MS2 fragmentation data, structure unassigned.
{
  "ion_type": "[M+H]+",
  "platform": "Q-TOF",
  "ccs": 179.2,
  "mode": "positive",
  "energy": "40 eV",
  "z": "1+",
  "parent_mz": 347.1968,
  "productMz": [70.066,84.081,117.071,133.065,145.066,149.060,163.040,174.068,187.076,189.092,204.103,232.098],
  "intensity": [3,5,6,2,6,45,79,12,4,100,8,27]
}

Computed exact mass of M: 346.1893. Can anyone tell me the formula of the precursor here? C19H27N2O4+. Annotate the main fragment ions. 232.098 C13H14NO3+, 204.103 C12H14NO2+, 189.092 C12H13O2+, 174.068 C11H10O2+, 149.060 C9H9O2+, 145.066 C10H9O+, 117.071 C9H9+, 84.081 C5H10N+. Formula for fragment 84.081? C5H10N+. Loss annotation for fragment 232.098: C6H13NO. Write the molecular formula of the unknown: C19H26N2O4. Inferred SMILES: COC1(CNC(=O)N2CCCC2c2cccc3c2OCCO3)CCC1.
